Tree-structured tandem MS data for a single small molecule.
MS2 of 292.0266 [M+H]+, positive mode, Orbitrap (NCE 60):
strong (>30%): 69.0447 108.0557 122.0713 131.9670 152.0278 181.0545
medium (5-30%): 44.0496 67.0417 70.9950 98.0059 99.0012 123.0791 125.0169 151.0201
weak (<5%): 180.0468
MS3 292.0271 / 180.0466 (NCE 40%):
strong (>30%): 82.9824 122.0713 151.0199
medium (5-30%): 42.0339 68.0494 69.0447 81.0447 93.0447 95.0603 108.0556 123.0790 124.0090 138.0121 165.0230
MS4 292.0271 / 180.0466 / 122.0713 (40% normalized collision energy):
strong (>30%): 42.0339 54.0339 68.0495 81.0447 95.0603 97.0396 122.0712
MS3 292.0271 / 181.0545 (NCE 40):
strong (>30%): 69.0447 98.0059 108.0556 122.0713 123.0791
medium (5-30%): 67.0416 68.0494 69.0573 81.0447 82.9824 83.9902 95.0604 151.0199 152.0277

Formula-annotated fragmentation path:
C8H11ClN5O3S+, minus CH3ClNO3 gives C7H8N4S+
C8H11ClN5O3S+, minus CH2ClNO3 gives C7H9N4S+
formula	C8H10ClN5O3S
class	Azoles / Thiazoles
smiles	CN1COCN(Cc2cnc(Cl)s2)C1=N[N+](=O)[O-]
name	Thiamethoxam
